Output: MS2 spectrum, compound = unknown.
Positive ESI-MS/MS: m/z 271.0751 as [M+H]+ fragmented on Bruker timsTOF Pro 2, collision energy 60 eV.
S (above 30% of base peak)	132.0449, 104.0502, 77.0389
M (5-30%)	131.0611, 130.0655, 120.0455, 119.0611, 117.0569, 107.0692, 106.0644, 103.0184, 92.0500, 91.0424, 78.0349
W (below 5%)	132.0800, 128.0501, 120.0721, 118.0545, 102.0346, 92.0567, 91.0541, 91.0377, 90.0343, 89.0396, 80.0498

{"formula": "C11H14N2O4S", "name": "4-(1,1-dioxo-1lambda6,2-thiazolidin-2-yl)-N-methoxybenzamide", "smiles": "CONC(=O)c1ccc(N2CCCS2(=O)=O)cc1"}
